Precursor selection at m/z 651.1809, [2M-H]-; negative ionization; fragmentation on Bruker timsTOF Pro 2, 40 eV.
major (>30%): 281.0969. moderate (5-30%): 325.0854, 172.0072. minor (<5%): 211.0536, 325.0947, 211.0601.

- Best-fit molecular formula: C14H18N2O5S
- What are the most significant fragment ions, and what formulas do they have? 172.0072 C6H6NO3S-
- Connectivity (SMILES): O=S(N)(=O)c1ccc(N2CCOC(C3CC3)C2)c(C(=O)O)c1
